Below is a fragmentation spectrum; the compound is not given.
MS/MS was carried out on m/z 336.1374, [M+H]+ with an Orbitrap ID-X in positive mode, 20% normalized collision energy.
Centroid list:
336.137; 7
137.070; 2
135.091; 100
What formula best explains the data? C16H21N3O3S. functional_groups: sulfonamide, benzene ring, pyrazole. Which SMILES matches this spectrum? CCOc1ccccc1S(=O)(=O)NCc1cc(C2CC2)n(C)n1.
